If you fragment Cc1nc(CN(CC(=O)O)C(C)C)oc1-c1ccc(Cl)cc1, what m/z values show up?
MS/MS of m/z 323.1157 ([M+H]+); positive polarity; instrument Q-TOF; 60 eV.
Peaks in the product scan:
138.995|0.062
137.016|1.000
129.045|0.032
111.000|0.062 [C6H4Cl+]
102.047|0.495
101.039|0.358
75.024|0.047 [C6H3+]
Ion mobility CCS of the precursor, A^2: 178.0
